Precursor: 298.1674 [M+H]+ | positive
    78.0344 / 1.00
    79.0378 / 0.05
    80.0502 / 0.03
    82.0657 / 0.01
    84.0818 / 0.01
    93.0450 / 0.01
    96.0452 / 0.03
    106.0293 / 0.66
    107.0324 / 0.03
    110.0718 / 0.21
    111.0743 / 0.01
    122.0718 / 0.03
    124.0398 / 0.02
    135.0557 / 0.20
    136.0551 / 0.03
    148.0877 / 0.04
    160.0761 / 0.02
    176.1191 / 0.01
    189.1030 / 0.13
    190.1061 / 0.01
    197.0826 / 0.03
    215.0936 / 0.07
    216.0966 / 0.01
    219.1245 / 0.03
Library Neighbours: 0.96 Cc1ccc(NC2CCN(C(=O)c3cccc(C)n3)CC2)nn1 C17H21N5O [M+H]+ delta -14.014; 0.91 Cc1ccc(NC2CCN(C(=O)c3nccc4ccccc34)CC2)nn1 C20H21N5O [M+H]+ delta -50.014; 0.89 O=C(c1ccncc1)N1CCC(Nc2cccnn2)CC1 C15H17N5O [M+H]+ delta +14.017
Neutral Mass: 297.1590
Formula: C16H19N5O
Precursor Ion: C16H20N5O+
Fragments: 189.1030 C11H13N2O+; 135.0557 C7H7N2O+; 110.0718 C5H8N3+; 106.0293 C6H4NO+; 78.0344 C5H4N+
Smiles: C1CN(C(=O)c2ccccn2)CCC1Nc1ccc(C)nn1
Name: 6-methyl-N-[1-(pyridine-2-carbonyl)piperidin-4-yl]pyridazin-3-amine
Instrument: Bruker timsTOF Pro 2
Collision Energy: 40 eV
